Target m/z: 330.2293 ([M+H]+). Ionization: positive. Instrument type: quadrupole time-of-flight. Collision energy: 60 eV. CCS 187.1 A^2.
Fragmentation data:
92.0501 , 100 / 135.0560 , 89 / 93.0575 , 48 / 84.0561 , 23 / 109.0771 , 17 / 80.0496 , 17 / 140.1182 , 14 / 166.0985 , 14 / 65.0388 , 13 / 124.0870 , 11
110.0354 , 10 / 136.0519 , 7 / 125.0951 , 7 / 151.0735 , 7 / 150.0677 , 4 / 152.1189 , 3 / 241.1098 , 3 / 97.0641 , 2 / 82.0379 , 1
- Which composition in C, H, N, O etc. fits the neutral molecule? C18H27N5O
- Proposed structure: CC(C)(C)c1cc(NC(=O)NCc2cccnc2)n(C(C)(C)C)n1
